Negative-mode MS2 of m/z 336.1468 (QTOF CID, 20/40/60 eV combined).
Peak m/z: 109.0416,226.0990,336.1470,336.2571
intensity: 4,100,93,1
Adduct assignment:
[M-H]-
Determine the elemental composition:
C18H19N5O2
Formula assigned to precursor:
C18H18N5O2-
Major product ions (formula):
226.0990 C13H12N3O-, 109.0416 C5H5N2O-
Structure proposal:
N(C(=O)c1ccc(=O)n(C)n1)c1cc(-c2cc(C)c(C)cc2C)n[nH]1
